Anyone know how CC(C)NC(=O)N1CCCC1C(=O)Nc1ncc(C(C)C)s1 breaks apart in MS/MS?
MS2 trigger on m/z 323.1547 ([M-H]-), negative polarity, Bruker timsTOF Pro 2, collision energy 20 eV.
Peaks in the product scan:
238.1020 100 = C11H16N3OS-; 141.0499 8 = C6H9N2S-
138.0673 8 = C6H8N3O-
